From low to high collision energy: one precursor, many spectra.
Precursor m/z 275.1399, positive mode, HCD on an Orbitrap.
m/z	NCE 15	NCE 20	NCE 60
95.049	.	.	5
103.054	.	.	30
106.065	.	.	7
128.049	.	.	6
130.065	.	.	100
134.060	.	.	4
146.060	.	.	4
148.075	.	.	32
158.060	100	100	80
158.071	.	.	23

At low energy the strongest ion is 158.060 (C10H8NO+), but at high energy 130.065 (C9H8N+) outgrows it.
Adduct: [M+H]+
Formula: C15H18N2O3
Class: Carboxylic acids and derivatives
Smiles: c12cc(C(=O)NC(C(=O)O)C(C)C)ccc1ccn2C
